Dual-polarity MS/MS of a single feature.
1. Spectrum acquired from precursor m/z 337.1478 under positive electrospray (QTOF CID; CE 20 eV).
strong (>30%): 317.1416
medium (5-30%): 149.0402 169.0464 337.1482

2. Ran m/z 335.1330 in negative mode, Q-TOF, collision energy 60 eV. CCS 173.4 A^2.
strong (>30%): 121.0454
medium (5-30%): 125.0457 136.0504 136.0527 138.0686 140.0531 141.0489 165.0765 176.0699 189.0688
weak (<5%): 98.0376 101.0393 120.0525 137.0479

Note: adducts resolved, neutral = 336.1405 from 337.1478 as [M+H]+, 336.1403 from 335.1330 as [M-H]-.
{"formula": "C16H18F2N4O2", "fragments": "from the [M+H]+ precursor, 317.1416 C16H18FN4O2+, 169.0464 C9H7F2O+, 149.0402 C9H6FO+", "smiles": "CC(F)(F)c1ccc(C(=O)N2CCCC(c3nc(=O)[nH][nH]3)C2)cc1"}
